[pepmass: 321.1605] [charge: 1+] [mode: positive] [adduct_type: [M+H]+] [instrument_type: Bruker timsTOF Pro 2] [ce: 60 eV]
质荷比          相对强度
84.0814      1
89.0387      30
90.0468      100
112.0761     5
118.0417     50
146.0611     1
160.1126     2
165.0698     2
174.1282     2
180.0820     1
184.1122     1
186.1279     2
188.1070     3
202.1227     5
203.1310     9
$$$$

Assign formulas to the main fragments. 118.0417 C8H6O+; 90.0468 C7H6+; 89.0387 C7H5+
What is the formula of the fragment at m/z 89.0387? C7H5+
Neutral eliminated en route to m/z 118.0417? C12H15N2O
Anyone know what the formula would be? C20H20N2O2
What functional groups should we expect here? amide, nitrile, benzene ring, piperidine
Which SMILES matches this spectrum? N#Cc1ccccc1OCc1cccc(C(=O)N2CCCCC2)c1
